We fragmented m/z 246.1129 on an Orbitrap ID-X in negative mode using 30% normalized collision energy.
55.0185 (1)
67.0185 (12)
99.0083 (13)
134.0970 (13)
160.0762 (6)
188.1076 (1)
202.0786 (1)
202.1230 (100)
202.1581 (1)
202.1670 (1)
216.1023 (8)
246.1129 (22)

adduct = [M-H]-
neutral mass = 247.1208
candidate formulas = C8H18N5O2P (+1.5 ppm), C9H17F4NO2 (+2.6 ppm), C14H17NO3 (-2.7 ppm), C7H14FN7O2 (+3.5 ppm); 6 CHNOPSFCl formulas within 5 ppm
formula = C14H17NO3
smiles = Cc1cc(C)c(N2CC(C(=O)O)CC2=O)c(C)c1
